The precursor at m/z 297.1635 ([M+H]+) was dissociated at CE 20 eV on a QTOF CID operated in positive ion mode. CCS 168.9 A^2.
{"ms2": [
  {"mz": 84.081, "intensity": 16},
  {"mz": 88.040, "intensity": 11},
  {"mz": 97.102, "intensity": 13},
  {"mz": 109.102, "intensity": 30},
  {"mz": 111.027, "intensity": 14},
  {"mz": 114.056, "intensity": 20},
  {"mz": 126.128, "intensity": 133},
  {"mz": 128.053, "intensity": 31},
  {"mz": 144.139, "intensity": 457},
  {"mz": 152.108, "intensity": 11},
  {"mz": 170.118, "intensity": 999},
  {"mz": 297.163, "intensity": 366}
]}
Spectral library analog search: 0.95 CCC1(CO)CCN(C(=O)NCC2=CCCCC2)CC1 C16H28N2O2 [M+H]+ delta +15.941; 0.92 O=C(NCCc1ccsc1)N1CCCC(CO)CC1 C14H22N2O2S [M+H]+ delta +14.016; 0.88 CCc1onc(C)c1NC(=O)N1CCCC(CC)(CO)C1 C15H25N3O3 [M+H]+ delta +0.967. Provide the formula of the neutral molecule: C15H24N2O2S. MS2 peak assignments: 170.118 C9H16NO2+; 144.139 C8H18NO+; 126.128 C8H16N+. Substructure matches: alcohol; urea; piperidine; thiophene. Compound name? 4-ethyl-4-(hydroxymethyl)-N-[2-(thiophen-3-yl)ethyl]piperidine-1-carboxamide. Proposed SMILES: CCC1(CO)CCN(C(=O)NCCc2ccsc2)CC1.
